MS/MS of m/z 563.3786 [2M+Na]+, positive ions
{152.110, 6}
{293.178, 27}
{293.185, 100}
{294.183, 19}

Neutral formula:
C14H26N2O3
Ion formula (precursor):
C28H52N4NaO6+
Which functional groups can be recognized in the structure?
urea
Candidate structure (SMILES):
O1CCCC(C)(NC(=O)NC2CC(OC(C)C)C2)C1
MS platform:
Bruker timsTOF Pro 2
Energy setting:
60 eV
CCS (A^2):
232.4
